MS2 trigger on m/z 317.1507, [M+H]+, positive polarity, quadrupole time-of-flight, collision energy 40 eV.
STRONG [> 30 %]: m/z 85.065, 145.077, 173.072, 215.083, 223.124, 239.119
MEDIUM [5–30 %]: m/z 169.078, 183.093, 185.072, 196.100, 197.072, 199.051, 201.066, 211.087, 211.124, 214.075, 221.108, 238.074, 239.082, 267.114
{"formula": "C17H20N2O4", "name": "methyl 1-methyl-3-(oxane-2-amido)-1H-indole-2-carboxylate", "smiles": "COC(=O)c1c(NC(=O)C2CCCCO2)c2ccccc2n1C"}
